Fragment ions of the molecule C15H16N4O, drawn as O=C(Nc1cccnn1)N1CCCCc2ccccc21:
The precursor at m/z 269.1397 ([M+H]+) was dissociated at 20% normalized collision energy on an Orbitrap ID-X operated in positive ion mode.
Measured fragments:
>30% at m/z 174.091; 269.140.
5-30% at m/z 122.035; 132.045; 148.112.
<5% at m/z 146.060; 146.096.
